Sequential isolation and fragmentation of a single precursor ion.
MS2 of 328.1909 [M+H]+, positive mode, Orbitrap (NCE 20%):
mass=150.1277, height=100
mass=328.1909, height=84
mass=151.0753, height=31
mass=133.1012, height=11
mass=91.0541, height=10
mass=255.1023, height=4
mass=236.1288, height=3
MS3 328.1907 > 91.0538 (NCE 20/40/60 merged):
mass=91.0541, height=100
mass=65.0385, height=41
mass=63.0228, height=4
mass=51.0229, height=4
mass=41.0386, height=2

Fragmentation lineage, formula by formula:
C20H26NO3+ -(C13H19NO3)-> C7H7+
1. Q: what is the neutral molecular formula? C20H25NO3
2. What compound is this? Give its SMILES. COc1ccc(CC(=O)NCCCCc2ccccc2)cc1OC
